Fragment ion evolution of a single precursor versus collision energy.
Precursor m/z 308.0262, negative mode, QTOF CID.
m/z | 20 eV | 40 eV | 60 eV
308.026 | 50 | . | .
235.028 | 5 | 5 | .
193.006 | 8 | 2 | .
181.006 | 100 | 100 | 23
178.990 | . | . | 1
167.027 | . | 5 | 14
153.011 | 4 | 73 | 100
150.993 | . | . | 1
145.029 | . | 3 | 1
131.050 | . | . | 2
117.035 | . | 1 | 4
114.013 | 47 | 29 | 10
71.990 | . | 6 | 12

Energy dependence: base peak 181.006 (C9H6ClO2-) at low CE -> 153.011 (C8H6ClO-) at high CE.
Adduct	[M-H]-
Fragments	181.006 C9H6ClO2-; 167.027 C9H8ClO-; 153.011 C8H6ClO-; 114.013 C3H4N3S-
Formula	C13H12ClN3O2S
Smiles	Cc1nsc(NC(=O)C2COc3ccc(Cl)cc3C2)n1
Name	6-chloro-N-(3-methyl-1,2,4-thiadiazol-5-yl)-3,4-dihydro-2H-1-benzopyran-3-carboxamide
